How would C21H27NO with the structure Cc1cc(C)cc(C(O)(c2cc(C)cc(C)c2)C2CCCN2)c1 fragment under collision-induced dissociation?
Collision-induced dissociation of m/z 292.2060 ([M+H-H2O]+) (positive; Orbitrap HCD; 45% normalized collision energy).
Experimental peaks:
158.0965 100 C11H12N+
186.1279 76 C13H16N+
171.1045 76 C12H13N+
292.2062 51 C21H26N+
119.0856 14 C9H11+
143.0857 13 C11H11+
264.1747 12 C19H22N+
223.1485 12 C17H19+
157.1013 9 C12H13+
235.1481 7 C18H19+
145.0887 7 C10H11N+
